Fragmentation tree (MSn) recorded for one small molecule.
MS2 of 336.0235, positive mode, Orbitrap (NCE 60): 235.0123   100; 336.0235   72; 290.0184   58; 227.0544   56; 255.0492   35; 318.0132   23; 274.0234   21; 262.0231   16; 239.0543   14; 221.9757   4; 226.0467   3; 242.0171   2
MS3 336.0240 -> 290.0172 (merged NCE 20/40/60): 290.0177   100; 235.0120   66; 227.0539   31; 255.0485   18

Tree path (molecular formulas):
C16H9ClF2NO3+ -(CH2O2)-> C15H7ClF2NO+
Adduct: [M+H]+
Formula: C16H8ClF2NO3
Class: Organoheterocyclic compounds > Quinolines and derivatives > Phenylquinolines
Smiles: O=C(O)c1cn(-c2ccc(F)cc2)c2cc(Cl)c(F)cc2c1=O
